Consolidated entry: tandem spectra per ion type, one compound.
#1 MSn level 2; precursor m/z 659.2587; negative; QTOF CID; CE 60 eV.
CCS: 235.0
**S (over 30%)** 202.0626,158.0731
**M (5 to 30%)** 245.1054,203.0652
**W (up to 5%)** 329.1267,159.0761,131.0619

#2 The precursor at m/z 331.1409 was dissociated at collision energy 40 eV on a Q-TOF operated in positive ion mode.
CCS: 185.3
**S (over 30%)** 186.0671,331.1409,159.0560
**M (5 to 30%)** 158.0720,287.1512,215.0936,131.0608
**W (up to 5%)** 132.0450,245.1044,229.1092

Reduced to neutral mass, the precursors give 330.1330 from 659.2587 as [2M-H]-, 330.1336 from 331.1409 as [M+H]+.
1. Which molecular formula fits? C16H18N4O4
2. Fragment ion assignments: from the [M+H]+ precursor, 287.1512 C15H19N4O2+, 215.0936 C11H11N4O+, 186.0671 C10H8N3O+, 158.0720 C9H8N3+, 132.0450 C8H6NO+
3. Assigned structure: Cc1cc(-n2cncn2)ccc1C(=O)N1CCOC(CC(=O)O)C1
